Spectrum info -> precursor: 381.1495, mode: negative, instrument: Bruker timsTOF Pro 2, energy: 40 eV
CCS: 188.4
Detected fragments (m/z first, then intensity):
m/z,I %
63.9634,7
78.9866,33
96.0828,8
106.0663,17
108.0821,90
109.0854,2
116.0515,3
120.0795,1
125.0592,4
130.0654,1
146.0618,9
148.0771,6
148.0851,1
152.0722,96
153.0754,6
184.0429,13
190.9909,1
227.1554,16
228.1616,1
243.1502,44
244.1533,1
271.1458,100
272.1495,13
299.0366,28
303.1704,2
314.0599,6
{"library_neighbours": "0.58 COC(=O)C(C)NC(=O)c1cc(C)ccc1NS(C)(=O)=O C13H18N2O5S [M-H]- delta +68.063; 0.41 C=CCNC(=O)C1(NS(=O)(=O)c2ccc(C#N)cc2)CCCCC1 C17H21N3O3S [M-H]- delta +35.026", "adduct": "[M-H]-", "neutral_mass": "382.1562", "candidate_formulas": "C18H26N2O5S (+1.4 ppm), C21H25F3OS (-2.7 ppm), C17H29Cl2FN2O2 (-5.8 ppm), C17H29F2O3PS (+6.5 ppm), C14H22N8O3S (+8.4 ppm); 104 CHNOPSFCl formulas within 10 ppm", "formula": "C18H26N2O5S", "smiles": "COC(=O)C1(NC(=O)CN(c2ccccc2C)S(C)(=O)=O)CCCCC1", "name": "methyl 1-{2-[N-(2-methylphenyl)methanesulfonamido]acetamido}cyclohexane-1-carboxylate"}
